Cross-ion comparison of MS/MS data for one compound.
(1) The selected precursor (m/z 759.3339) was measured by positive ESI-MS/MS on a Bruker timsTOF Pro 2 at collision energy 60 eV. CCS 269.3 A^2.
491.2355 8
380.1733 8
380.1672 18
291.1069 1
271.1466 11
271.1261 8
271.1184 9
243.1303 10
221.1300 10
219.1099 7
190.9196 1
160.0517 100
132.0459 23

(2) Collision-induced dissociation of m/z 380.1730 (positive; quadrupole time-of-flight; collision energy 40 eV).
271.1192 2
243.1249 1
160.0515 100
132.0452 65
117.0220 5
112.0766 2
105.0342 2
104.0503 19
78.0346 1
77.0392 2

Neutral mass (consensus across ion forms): 379.1633 from 759.3339 as [2M+H]+; 379.1657 from 380.1730 as [M+H]+
Proposed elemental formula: C20H21N5O3
Key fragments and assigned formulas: from the [2M+H]+ precursor, 380.1733 C20H22N5O3+; 271.1184 C14H15N4O2+; 221.1300 C12H17N2O2+; 160.0517 C8H6N3O+; 132.0459 C8H6NO+
Proposed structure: Cn1nnc2cc(C(=O)N3CCC(C(=O)Nc4ccccc4O)CC3)ccc21
